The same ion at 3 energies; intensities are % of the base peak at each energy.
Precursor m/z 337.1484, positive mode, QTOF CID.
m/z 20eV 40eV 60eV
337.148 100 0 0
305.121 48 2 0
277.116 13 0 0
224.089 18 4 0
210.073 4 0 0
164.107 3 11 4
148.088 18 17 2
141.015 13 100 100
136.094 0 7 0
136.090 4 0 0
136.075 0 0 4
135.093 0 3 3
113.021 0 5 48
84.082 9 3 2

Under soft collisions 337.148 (C16H19F2N4O2+) leads; under hard collisions 141.015 (C7H3F2O+) leads.
1. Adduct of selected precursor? [M+H]+
2. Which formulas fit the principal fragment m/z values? 305.121 C15H15F2N4O+; 224.089 C12H12F2NO+; 141.015 C7H3F2O+; 113.021 C6H3F2+
3. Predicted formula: C16H18F2N4O2
4. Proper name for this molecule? 1-(2,5-difluorobenzoyl)-2-[3-(methoxymethyl)-1H-1,2,4-triazol-5-yl]piperidine
5. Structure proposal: COCc1n[nH]c(C2CCCCN2C(=O)c2cc(F)ccc2F)n1
